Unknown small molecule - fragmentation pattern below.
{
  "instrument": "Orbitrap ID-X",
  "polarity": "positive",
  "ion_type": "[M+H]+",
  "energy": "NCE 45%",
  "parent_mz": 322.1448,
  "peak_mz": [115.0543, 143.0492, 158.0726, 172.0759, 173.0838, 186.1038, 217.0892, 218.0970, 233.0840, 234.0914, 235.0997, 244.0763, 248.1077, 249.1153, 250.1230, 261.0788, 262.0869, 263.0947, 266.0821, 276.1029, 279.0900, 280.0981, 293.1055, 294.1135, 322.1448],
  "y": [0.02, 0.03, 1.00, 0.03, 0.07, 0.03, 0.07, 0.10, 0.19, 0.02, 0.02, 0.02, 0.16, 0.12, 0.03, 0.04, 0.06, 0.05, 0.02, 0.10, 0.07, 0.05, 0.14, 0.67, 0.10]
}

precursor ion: C20H20NO3+
formula: C20H19NO3
rdbe: 12
groups: ester; methoxy; aniline nitrogen; benzene ring
smiles: CCOC(=O)c1cccc(Nc2cc(OC)cc3ccccc23)c1
name: CDC25B-IN-1
